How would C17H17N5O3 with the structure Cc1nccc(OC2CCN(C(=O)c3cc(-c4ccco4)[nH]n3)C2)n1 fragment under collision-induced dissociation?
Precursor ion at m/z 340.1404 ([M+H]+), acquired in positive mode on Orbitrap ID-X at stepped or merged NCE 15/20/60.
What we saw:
mz:70.0284 | intensity:5 | annotation:C3H4NO+,
mz:70.0649 | intensity:35 | annotation:C4H8N+,
mz:77.0383 | intensity:3,
mz:95.0489 | intensity:4,
mz:105.0332 | intensity:12,
mz:105.0445 | intensity:5 | annotation:C6H5N2+,
mz:106.0285 | intensity:5 | annotation:C6H4NO+,
mz:111.0551 | intensity:21 | annotation:C5H7N2O+,
mz:133.0395 | intensity:2 | annotation:C7H5N2O+,
mz:161.0349 | intensity:6 | annotation:C8H5N2O2+,
mz:179.0451 | intensity:86,
mz:230.0923 | intensity:100 | annotation:C12H12N3O2+,
mz:340.1401 | intensity:26 | annotation:C17H18N5O3+
